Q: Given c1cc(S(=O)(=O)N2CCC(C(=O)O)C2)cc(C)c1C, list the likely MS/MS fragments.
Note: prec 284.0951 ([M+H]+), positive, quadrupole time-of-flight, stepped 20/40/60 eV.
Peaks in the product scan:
77.0388	24	C6H5+
79.0545	19
98.0604	4	C5H8NO+
103.0546	19	C8H7+
105.0704	100	C8H9+
169.0325	49	C8H9O2S+
171.1048	3
186.1286	31
238.0907	41	C12H16NO2S+
266.0852	53	C13H16NO3S+
284.0955	6	C13H18NO4S+
CCS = 161.0
